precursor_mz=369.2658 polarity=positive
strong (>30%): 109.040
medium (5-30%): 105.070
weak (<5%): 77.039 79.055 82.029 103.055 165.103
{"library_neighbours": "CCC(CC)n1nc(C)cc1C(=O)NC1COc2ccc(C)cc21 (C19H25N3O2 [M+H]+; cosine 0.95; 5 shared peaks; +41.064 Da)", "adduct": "[M+H]+", "candidate_formulas": "C22H32N4O (+2.5 ppm), C21H37ClN2O (-2.5 ppm), C17H32F4N4 (+6.0 ppm); 23 CHNOPSFCl formulas within 10 ppm", "formula": "C22H32N4O", "fragments": "109.040 C5H5N2O+; 105.070 C8H9+", "diagnostic_ions": "77.039 = phenyl", "smiles": "CCC(C)n1ncc(C(=O)NC2CCN(Cc3cccc(C)c3)CC2)c1C", "instrument": "Bruker timsTOF Pro 2", "collision_energy": "60 eV", "ccs": "197.0"}
